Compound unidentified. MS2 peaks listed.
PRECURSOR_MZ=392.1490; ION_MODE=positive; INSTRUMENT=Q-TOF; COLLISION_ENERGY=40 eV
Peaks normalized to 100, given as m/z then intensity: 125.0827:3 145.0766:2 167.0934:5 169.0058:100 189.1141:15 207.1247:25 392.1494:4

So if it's [M+H]+, the molecule itself is 392.1490 - 1.0073 = 391.1417 Da.
Of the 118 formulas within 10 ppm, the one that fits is C18H22ClN5O3 (+1.6 ppm, RDBE 10).
Peak-by-peak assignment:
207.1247 C10H15N4O+, loss of C8H8ClNO2
189.1141 C10H13N4+, loss of C8H10ClNO3
169.0058 C8H6ClO2+, loss of C10H17N5O
167.0934 C7H11N4O+, loss of C11H12ClNO2
125.0827 C5H9N4+, loss of C13H14ClNO3
Suggested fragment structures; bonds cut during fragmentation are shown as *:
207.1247 *CC1CC(O)CN1c1cc(NC)ncn1
189.1141 *CC1CC(*)CN1c1cc(NC)ncn1
169.0058 *C(=O)c1ccc(OC)cc1Cl
167.0934 *C(O)CN(*)c1cc(NC)ncn1
The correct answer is 2-chloro-N-{[(2R,4R)-4-hydroxy-1-[6-(methylamino)pyrimidin-4-yl]pyrrolidin-2-yl]methyl}-4-methoxybenzamide, C18H22ClN5O3, SMILES CNc1cc(N2CC(O)CC2CNC(=O)c2ccc(OC)cc2Cl)ncn1.
